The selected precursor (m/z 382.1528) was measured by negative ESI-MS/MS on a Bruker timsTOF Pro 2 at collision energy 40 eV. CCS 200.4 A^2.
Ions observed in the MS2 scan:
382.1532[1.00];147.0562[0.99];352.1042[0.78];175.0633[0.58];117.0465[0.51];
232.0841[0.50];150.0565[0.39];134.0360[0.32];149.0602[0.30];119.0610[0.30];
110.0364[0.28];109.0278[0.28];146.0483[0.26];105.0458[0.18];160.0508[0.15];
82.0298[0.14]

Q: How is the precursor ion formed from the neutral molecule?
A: [M-H]-
Q: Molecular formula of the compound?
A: C19H21N5O4
Q: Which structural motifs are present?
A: amide; methoxy; benzene ring; pyrazole
Q: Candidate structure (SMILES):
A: c1cc(OC)cc(OC)c1C(C)NC(=O)c1cnn(-c2ccc(=O)[nH]n2)c1C
